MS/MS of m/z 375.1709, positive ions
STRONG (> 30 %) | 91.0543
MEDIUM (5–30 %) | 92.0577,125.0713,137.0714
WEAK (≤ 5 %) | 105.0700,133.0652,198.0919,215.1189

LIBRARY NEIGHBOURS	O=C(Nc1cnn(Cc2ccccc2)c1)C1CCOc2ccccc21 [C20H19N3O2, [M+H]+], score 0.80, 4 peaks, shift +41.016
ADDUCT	[M+H]+
FORMULA	C23H22N2O3
FRAGMENTS	137.0714 C7H9N2O+; 133.0652 C9H9O+; 125.0713 C6H9N2O+; 91.0543 C7H7+
SMILES	O=C(NCc1ccnc(OCc2ccccc2)c1)C1COc2ccccc2C1
INSTRUMENT	Bruker timsTOF Pro 2
COLLISION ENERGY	40 eV
CCS	187.8
